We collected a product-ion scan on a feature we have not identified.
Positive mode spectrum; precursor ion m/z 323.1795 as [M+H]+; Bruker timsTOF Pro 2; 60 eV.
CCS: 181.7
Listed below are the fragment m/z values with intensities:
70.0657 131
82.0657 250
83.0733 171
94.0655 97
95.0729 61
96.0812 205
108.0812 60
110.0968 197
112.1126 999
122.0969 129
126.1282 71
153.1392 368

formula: C17H26N2O2S
smiles: c1cccc(S(=O)(=O)N2CCC3(CCN(C)CC3)C2)c1CC
